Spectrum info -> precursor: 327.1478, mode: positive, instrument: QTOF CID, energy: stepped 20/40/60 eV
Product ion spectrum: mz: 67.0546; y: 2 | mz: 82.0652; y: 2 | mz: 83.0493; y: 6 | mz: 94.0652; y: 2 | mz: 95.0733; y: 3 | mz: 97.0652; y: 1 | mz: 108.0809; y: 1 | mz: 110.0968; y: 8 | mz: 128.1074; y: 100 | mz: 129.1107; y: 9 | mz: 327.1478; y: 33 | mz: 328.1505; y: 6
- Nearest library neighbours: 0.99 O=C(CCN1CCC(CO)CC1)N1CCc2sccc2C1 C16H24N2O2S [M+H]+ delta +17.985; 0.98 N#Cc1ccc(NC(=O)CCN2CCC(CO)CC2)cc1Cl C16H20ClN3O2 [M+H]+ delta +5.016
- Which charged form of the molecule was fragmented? [M+H]+
- Formula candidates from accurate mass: C9H23ClN8OS (+0.4 ppm), C16H23ClN2O3 (+2.5 ppm), C14H28ClO4P (-2.6 ppm), C11H21ClF2N6O (-8.6 ppm), C13H23FO8 (+8.7 ppm); 45 CHNOPSFCl formulas within 10 ppm
- State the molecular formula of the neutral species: C16H23ClN2O3
- Identify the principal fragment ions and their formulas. 128.1074 C7H14NO+; 110.0968 C7H12N+; 83.0493 C5H7O+
- Loss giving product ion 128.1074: C9H10ClNO2
- What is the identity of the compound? N-(4-chloro-2-methoxy-5-methylphenyl)-2-[4-(hydroxymethyl)piperidin-1-yl]acetamide
- Resolved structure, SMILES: c1c(Cl)c(C)cc(NC(=O)CN2CCC(CO)CC2)c1OC
